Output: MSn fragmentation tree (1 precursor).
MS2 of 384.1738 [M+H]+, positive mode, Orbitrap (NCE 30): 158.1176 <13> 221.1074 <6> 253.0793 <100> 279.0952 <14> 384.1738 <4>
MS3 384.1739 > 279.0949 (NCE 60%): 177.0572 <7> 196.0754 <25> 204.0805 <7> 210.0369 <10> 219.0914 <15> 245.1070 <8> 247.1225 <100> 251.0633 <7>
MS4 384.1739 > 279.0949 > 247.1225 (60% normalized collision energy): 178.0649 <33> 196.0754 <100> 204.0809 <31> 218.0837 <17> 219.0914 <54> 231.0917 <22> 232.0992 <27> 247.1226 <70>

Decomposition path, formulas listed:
C21H26N3O2S+ -(C4H11NO2)-> C17H15N2S+ -(S)-> C17H15N2+
1. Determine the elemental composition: C21H25N3O2S
2. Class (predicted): Organoheterocyclic compounds > Benzothiazepines > Dibenzothiazepines
3. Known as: quetiapine
4. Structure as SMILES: c1cccc2c1Sc1ccccc1N=C2N1CCN(CCOCCO)CC1
